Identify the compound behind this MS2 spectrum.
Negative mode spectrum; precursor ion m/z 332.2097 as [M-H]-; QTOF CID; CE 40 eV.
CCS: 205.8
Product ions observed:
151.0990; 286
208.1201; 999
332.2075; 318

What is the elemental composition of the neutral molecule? C17H27N5O2. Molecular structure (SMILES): CNC(=O)c1nc(C2CCN(C(=O)CC3CCCC3C)CC2)n[nH]1.
